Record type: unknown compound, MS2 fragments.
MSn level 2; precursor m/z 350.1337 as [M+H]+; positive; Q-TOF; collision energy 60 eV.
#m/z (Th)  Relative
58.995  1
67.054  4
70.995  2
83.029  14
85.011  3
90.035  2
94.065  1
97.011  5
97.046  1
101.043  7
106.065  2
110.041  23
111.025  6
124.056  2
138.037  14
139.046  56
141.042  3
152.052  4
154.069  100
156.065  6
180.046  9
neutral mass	349.1260
precursor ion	C17H21FN3O2S+
fragments	180.046 C9H7FNO2+, 152.052 C8H7FNO+, 138.037 C7H8NS+, 110.041 C6H5FN+, 97.011 C5H5S+
formula	C17H20FN3O2S
rdbe	9
groups	amide, benzene ring, thiazole, aryl fluoride
smiles	CCc1nc(CCNC(=O)c2cc(NC(C)=O)ccc2F)sc1C
